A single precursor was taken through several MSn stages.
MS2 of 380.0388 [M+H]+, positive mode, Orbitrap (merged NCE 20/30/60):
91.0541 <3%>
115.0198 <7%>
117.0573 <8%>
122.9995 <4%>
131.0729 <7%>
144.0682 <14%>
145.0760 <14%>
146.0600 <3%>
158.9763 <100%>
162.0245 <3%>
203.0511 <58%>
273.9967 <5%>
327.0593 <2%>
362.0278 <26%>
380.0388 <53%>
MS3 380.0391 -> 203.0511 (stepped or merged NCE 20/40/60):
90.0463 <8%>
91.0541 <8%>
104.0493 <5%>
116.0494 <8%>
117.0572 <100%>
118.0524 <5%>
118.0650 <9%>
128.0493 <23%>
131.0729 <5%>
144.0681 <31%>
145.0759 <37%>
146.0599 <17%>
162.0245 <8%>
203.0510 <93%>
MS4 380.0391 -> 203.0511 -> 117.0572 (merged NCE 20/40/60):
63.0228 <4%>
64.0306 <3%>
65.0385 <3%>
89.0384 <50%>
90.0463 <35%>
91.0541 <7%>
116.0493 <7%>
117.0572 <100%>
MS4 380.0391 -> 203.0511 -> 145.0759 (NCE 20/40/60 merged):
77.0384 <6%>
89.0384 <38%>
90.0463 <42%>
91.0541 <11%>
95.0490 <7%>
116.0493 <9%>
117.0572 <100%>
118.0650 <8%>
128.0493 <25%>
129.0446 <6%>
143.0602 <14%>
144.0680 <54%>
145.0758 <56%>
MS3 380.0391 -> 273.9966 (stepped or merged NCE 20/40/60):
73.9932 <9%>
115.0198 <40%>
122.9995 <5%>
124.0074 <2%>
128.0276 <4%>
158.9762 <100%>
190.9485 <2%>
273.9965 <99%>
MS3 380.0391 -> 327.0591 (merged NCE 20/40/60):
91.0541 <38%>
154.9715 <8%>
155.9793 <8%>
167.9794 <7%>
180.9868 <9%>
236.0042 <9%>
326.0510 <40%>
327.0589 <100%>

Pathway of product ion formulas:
C17H16Cl2N3OS+ -(C7H7Cl2O)-> C10H9N3S+
C17H16Cl2N3OS+ -(C7H6O)-> C10H10Cl2N3S+
C17H16Cl2N3OS+ -(ClH2O)-> C17H14ClN3S+
Question: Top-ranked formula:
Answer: C17H15Cl2N3OS
Question: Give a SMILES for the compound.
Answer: Cn1c(SCc2c(Cl)cccc2Cl)nnc1C(O)c1ccccc1
